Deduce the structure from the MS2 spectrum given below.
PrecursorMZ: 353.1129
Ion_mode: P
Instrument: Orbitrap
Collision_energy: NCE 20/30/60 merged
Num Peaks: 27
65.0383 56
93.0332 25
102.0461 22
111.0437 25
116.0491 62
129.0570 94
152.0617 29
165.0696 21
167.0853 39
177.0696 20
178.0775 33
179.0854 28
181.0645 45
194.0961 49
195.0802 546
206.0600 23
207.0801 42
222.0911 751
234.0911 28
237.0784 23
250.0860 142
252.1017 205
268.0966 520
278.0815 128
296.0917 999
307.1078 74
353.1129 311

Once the [M+H]+ adduct is accounted for, M = 353.1129 - 1.0073 = 352.1056 Da.
Formula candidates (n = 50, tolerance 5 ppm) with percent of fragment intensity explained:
C19H16N2O5 -0.8 ppm, 100%
C10H18FN6O5P -1.2 ppm, 99%
C14H17ClN6O3 +1.6 ppm, 97%
C13H17N6O4P +2.1 ppm, 98%
Fragment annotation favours C19H16N2O5, with a -0.8 ppm error and RDBE of 13.
Fragment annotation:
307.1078 C18H15N2O3+, loss of formic acid (or H2O + CO) (CH2O2)
278.0815 C17H12NO3+, loss of glycine (C2H5NO2)
252.1017 C16H14NO2+, loss of C3H3NO3
250.0860 C16H12NO2+, loss of C3H5NO3
222.0911 C15H12NO+, loss of C4H5NO4
129.0570 C9H7N+, loss of C10H10NO5
65.0383 C5H5+, loss of C14H12N2O5
Rough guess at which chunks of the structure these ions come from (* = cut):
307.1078 *CNC(=O)c1nc(C)c2cc(Oc3ccccc3)ccc2c1O
278.0815 *C(=O)c1nc(C)c2cc(Oc3ccccc3)ccc2c1O
252.1017 *c1nc(C)c2cc(Oc3ccccc3)ccc2c1O
250.0860 *c1nc(C)c2cc(Oc3ccccc3)ccc2c1O
The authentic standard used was Roxadustat, C19H16N2O5, SMILES Cc1nc(C(=O)NCC(=O)O)c(O)c2ccc(Oc3ccccc3)cc12.
Structural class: Amino acids, peptides, and analogues
